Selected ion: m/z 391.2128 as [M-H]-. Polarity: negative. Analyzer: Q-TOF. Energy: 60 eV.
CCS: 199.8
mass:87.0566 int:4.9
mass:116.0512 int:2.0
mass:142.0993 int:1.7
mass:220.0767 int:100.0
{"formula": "C23H28N4O2", "fragments": "220.0767 C15H10NO-, 87.0566 C3H7N2O-", "smiles": "COc1ccc(C(CNC(=O)C2CNCCN2C)c2c[nH]c3ccccc23)cc1"}
